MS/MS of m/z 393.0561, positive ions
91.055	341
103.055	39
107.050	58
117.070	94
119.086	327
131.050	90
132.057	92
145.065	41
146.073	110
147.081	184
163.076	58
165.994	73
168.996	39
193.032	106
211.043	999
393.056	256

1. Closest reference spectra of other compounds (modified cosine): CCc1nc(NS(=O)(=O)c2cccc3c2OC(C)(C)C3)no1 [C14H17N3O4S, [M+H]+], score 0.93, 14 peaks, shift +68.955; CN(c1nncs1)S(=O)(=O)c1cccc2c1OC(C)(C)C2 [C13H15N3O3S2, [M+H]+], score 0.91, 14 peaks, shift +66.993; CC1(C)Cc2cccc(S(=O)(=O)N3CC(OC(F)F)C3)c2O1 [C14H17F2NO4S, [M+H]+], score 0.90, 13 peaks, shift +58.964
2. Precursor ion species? [M+H]+
3. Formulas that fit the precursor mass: C15H15F3N2O3S2 (+3.1 ppm), C19H10FN4O3P (+3.5 ppm), C10H22ClN4O4PS2 (-5.2 ppm), C12H16N4O7S2 (+7.1 ppm), C9H12ClF3N6O6 (+7.5 ppm); 230 CHNOPSFCl formulas within 10 ppm
4. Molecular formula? C15H15F3N2O3S2
5. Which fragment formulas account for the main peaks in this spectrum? 211.043 C10H11O3S+, 147.081 C10H11O+, 146.073 C10H10O+, 132.057 C9H8O+, 117.070 C9H9+
6. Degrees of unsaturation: 8
7. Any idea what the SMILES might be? CC1(C)Cc2cccc(S(=O)(=O)NCc3nc(C(F)(F)F)cs3)c2O1
8. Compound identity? 2,2-dimethyl-N-{[4-(trifluoromethyl)-1,3-thiazol-2-yl]methyl}-2,3-dihydro-1-benzofuran-7-sulfonamide
9. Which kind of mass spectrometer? Bruker timsTOF Pro 2
10. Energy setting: 20/40/60 eV combined
